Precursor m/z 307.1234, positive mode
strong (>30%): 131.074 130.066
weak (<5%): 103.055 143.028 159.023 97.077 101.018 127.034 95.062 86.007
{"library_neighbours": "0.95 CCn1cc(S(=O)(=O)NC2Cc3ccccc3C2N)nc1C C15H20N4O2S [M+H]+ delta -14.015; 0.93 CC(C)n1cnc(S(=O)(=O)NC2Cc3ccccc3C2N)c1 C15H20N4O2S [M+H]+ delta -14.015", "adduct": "[M+H]+", "neutral_mass": "306.1150", "formula": "C14H18N4O2S", "groups": "primary amine; sulfonamide; benzene ring; imidazole", "smiles": "Cc1nc(S(=O)(=O)NC2Cc3ccccc3C2N)cn1C", "instrument": "Bruker timsTOF Pro 2", "collision_energy": "40 eV"}
